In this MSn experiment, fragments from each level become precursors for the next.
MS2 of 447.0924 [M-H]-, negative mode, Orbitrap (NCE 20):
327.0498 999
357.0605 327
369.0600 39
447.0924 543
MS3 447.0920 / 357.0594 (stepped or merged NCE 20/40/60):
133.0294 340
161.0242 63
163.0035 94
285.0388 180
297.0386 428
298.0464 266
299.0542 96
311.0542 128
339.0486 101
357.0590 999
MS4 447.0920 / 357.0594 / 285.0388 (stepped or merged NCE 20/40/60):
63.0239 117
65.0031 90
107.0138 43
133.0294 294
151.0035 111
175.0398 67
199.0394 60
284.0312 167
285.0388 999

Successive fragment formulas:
C21H19O11-, minus C3H6O3 gives C18H13O8-, minus C3H4O2 gives C15H9O6-
- Deduce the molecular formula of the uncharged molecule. C21H20O11
- Assign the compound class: Phenylpropanoids and polyketides > Flavonoids > Flavonoid glycosides
- Structure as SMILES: O=c1cc(-c2ccc(O)c(O)c2)oc2c(C3OC(CO)C(O)C(O)C3O)c(O)cc(O)c12
- Proper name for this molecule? Orientin
